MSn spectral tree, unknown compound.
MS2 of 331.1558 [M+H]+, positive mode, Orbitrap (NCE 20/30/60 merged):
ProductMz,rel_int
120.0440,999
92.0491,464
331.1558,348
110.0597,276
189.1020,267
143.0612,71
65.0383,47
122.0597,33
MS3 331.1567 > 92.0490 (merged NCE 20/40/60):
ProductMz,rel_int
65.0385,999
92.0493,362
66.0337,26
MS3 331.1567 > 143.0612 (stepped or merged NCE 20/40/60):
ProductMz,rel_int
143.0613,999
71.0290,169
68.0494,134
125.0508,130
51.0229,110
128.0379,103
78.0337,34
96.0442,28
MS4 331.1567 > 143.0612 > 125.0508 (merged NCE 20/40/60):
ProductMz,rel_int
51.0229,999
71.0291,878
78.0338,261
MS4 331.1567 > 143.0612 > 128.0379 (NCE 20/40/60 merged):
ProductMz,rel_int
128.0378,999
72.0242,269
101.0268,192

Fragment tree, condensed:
C17H20FN4O2+ -(C11H14FN3O2)-> C6H6N+
C17H20FN4O2+ -(C11H12N2O)-> C6H8FN2O+ -(H2O)-> C6H6FN2+
C17H20FN4O2+ -(C11H12N2O)-> C6H8FN2O+ -(CH3)-> C5H5FN2O+
FORMULA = C17H19FN4O2
SMILES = CCc1ncnc(OC2CCN(C(=O)c3cccnc3C)C2)c1F
